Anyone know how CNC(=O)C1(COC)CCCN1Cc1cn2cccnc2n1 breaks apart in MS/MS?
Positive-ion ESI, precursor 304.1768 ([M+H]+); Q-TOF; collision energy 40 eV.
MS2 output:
98.061|0.07 "C5H8NO+"
106.041|0.09
113.084|0.08
114.092|0.06 "C6H12NO+"
132.056|1.00 "C7H6N3+"
134.073|0.03 "C7H8N3+"
172.088|0.05 "C10H10N3+"
213.115|0.29 "C12H13N4+"
245.141|0.11 "C13H17N4O+"
Ion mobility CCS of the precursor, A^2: 170.4
